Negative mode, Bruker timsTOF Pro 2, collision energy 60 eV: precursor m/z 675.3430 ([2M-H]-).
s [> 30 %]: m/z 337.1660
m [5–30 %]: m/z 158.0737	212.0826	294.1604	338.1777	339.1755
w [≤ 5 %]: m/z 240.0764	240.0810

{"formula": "C19H22N4O2", "smiles": "[nH]1nccc1-c1cccc(NC(=O)C2CC(=O)N(C3CCCC3)C2)c1"}
